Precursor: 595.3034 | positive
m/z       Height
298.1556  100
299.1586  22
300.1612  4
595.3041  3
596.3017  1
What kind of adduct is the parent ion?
[2M+H]+
What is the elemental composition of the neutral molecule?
C17H19N3O2
Which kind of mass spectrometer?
Bruker timsTOF Pro 2
Energy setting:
20 eV
CCS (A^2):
247.2
